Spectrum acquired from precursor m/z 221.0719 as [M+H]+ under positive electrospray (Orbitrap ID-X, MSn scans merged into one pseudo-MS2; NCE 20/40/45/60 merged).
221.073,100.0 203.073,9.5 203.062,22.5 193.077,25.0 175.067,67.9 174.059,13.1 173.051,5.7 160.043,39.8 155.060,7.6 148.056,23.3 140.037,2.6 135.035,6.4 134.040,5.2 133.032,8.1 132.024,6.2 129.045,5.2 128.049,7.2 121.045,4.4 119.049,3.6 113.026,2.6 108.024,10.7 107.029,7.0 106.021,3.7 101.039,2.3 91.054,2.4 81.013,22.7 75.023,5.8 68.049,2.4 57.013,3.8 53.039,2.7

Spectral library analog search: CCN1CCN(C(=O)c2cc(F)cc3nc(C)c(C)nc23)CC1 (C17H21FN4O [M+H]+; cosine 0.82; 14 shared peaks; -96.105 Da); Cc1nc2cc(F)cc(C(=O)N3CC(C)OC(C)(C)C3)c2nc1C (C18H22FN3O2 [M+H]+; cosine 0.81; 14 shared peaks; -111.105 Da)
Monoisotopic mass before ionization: 220.0648
What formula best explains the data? C11H9FN2O2
Which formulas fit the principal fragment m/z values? 203.062 C11H8FN2O+, 193.077 C10H10FN2O+, 175.067 C10H8FN2+, 174.059 C10H7FN2+, 173.051 C10H6FN2+, 160.043 C9H5FN2+, 155.060 C10H7N2+
Functional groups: carboxylic acid; benzene ring; aryl fluoride
Which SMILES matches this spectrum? Cc1nc2cc(F)cc(C(=O)O)c2nc1C
What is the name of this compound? 7-fluoro-2,3-dimethylquinoxaline-5-carboxylic acid
